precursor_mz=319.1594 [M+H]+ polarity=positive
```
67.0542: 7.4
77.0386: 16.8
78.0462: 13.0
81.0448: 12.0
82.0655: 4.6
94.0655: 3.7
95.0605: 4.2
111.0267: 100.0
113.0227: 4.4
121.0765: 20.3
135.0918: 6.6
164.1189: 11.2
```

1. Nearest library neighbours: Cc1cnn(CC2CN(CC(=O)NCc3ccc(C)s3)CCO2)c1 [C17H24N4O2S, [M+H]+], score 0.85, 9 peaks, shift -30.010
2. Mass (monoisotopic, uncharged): 318.1514
3. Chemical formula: C16H22N4OS
4. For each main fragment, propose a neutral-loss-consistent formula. 164.1189 C9H14N3+; 135.0918 C8H11N2+; 121.0765 C7H9N2+; 111.0267 C6H7S+; 81.0448 C4H5N2+; 78.0462 C6H6+; 77.0386 C6H5+; 67.0542 C5H7+
5. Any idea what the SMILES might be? Cc1ccc(CNC(=O)CN2CCCC(c3ccn[nH]3)C2)s1
6. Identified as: N-[(5-methylthiophen-2-yl)methyl]-2-[3-(1H-pyrazol-5-yl)piperidin-1-yl]acetamide
7. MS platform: Bruker timsTOF Pro 2
8. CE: 60 eV
9. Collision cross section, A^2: 179.9
